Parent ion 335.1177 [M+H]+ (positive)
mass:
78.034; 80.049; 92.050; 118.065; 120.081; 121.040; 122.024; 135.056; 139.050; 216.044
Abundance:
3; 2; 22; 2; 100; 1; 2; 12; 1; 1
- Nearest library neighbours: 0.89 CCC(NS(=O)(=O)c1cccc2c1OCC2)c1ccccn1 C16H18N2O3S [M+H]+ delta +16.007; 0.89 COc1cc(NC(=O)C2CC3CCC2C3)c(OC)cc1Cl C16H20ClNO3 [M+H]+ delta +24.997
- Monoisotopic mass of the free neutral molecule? 334.1100
- Provide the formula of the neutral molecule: C15H18N4O3S
- Index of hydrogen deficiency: 9
- Contained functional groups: amide, sulfonamide, pyridine
- Elucidated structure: CCC(NC(=O)c1ccc(S(=O)(=O)NC)nc1)c1ccccn1
- Identify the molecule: 6-(methylsulfamoyl)-N-[(1R)-1-(pyridin-2-yl)propyl]pyridine-3-carboxamide
- MS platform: Bruker timsTOF Pro 2
- Collision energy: 40 eV
- Collision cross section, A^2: 184.8
